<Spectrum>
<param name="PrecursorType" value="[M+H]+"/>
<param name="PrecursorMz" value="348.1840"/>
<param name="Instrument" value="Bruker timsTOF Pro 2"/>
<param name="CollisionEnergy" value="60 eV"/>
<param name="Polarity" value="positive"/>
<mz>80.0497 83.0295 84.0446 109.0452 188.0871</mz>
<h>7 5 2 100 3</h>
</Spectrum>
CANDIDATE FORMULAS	C19H26ClN3O (+0.8 ppm), C17H22FN5O2 (+2.8 ppm), C17H31ClNO2P (-3.9 ppm), C9H26FN7O4S (+4.7 ppm), C14H28F3NO3S (+7.3 ppm); 39 CHNOPSFCl formulas within 10 ppm
FORMULA	C17H22FN5O2
FRAGMENTS	109.0452 C7H6F+, 80.0497 C5H6N+
DIAGNOSTIC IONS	109.0452 = fluorobenzyl
SMILES	COC1CC(c2nncn2C)N(CC(=O)NCc2ccccc2F)C1
